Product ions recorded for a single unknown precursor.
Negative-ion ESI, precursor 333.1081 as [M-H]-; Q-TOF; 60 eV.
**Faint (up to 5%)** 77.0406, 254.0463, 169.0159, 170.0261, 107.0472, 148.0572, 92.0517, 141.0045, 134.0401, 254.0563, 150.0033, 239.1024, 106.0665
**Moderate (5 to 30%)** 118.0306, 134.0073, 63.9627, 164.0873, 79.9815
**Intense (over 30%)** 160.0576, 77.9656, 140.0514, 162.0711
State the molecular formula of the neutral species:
C17H19FN2O2S
Enter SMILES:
Cc1cc(F)cc2c1N(Cc1ccccc1S(N)(=O)=O)CCC2
